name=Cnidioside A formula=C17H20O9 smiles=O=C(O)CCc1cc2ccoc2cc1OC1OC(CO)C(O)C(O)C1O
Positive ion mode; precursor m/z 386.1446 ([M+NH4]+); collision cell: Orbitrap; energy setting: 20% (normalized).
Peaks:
189.055 1000 <C11H9O3+>
207.065 709 <C11H11O4+>
147.044 206 <C9H7O2+>
